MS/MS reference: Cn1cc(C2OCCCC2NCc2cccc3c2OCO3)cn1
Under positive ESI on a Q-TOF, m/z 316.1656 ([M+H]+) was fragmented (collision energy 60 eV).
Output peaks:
135.045;100, 77.039;76, 105.034;38, 79.055;24, 95.061;6
